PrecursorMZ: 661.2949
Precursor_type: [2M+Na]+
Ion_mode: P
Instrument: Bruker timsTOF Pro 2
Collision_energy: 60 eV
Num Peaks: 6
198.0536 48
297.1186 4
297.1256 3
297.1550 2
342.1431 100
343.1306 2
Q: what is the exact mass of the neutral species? 319.1532. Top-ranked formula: C16H21N3O4. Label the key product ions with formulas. 342.1431 C16H21N3NaO4+; 198.0536 C10H9NNaO2+. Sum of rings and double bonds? 8. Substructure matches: amide, alcohol, pyridine, piperidine. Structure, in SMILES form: NC(=O)C1(O)CCCN(C(=O)c2cc3c([nH]c2=O)CCCC3)C1.
